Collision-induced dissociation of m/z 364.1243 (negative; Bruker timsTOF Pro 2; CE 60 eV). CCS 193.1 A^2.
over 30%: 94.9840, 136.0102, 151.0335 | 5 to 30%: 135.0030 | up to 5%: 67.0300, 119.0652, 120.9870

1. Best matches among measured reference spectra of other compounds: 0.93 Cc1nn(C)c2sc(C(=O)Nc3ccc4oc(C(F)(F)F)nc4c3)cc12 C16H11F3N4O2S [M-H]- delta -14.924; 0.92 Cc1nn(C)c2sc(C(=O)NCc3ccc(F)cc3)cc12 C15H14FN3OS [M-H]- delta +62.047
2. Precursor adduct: [M-H]-
3. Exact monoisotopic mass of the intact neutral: 365.1310
4. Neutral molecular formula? C19H19N5OS
5. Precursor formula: C19H18N5OS-
6. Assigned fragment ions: 151.0335 C7H7N2S-, 136.0102 C6H4N2S-, 135.0030 C6H3N2S-
7. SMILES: Cc1nn(C)c2sc(C(=O)NCc3ccccc3Cn3cccn3)cc12
